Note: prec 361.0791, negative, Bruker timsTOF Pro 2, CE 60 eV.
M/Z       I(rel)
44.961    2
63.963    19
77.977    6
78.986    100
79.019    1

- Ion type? [M-H]-
- Neutral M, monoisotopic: 362.0867
- Formulas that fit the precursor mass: C15H20ClFN2O3S (-0.9 ppm), C27H10N2 (+5.5 ppm), C12H18N4O7S (-9.0 ppm), C11H18N6O4S2 (+9.1 ppm); 129 CHNOPSFCl formulas within 10 ppm
- What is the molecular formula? C15H20ClFN2O3S
- Which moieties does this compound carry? amide, sulfone, aniline nitrogen, benzene ring, pyrrolidine, aryl fluoride, aryl chloride
- Chemical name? N-[1-(3-chloro-4-fluorophenyl)pyrrolidin-3-yl]-2-(propane-2-sulfonyl)acetamide
- Top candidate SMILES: CC(C)S(=O)(=O)CC(=O)NC1CCN(c2ccc(F)c(Cl)c2)C1
